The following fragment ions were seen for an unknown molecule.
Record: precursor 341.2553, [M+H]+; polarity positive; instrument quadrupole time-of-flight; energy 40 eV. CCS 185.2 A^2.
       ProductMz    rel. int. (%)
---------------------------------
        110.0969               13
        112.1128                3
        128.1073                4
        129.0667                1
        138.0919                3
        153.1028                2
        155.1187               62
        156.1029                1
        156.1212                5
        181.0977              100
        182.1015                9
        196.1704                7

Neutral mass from [M+H]+: 341.2553 - 1.0073 = 340.2480 Da.
Candidate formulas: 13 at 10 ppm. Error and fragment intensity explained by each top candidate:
C17H32N4O3 +1.7 ppm, 93%
C12H33ClN8O +4.2 ppm, 48%
C13H28N10O +9.6 ppm, 44%
The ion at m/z 129.0667 discriminates the candidates: C17H32N4O3 gives C5H9N2O2+, while C12H33ClN8O offers no subformula.
Since C17H32N4O3 explains more fragment intensity than any rival, it was chosen (+1.7 ppm, RDBE 4).
Here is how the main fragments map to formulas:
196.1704 C12H22NO+, loss of C5H11N3O2
181.0977 C9H13N2O2+, loss of C8H20N2O
155.1187 C8H15N2O+, loss of C9H18N2O2
128.1073 C7H14NO+, loss of C10H19N3O2
110.0969 C7H12N+, loss of C10H21N3O3
Putative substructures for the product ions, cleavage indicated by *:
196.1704 *CCC(CC*)CN1CC(C)OC(C)C1
181.0977 *CC1CCN(CC(=O)NC(*)=O)CC1
155.1187 *CC1CCN(CC(=O)N*)CC1
128.1073 *CN1CC(C)OC(C)C1
Thus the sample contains 1-(2-{4-[(2,6-dimethylmorpholin-4-yl)methyl]piperidin-1-yl}acetyl)-3-ethylurea (C17H32N4O3), drawn as CCNC(=O)NC(=O)CN1CCC(CN2CC(C)OC(C)C2)CC1.
